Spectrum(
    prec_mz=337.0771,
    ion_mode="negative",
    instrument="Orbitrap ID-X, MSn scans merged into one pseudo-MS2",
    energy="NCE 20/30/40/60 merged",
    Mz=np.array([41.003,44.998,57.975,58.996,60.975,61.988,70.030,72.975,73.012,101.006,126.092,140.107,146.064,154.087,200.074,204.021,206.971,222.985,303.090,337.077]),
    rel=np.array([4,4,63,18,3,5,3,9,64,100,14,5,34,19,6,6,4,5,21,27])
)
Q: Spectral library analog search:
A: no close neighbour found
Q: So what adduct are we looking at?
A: [M-H]-
Q: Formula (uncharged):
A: C16H19ClN2O2S
Q: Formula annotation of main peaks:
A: 146.064 C6H12NOS-, 73.012 C3H5S-, 57.975 CNS-
Q: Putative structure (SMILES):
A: CC(C)(C)NC(=O)CSCc1cc(-c2ccc(Cl)cc2)no1
